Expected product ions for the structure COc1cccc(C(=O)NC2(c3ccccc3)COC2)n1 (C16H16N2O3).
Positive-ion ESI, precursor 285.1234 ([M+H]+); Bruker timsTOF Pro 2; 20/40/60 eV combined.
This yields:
108.045:100 105.070:38 93.021:37 133.065:35 136.040:35 132.081:31 153.066:31 77.039:28 103.055:24 135.056:22 285.124:19 79.055:17 115.055:17 91.055:16 267.114:8 117.058:7 126.055:5 249.103:4 103.030:3 130.066:3
CCS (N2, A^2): 162.3
